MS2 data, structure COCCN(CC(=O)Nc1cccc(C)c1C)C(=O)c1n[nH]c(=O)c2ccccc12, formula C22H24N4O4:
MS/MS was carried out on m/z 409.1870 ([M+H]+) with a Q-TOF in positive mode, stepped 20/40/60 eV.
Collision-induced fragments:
(88.0760,11) C4H10NO+ | (90.0341,10) | (117.0453,13) C7H5N2+ | (140.9927,3) | (145.0403,57) C8H5N2O+ | (173.0352,56) C9H5N2O2+ | (200.0819,3) C11H10N3O+ | (228.0770,12) C12H10N3O2+ | (251.0950,2) | (260.1035,100) C13H14N3O3+ | (288.0989,55) C14H14N3O4+ | (377.1614,14) C21H21N4O3+ | (409.1882,4) C22H25N4O4+
Ion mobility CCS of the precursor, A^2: 199.8
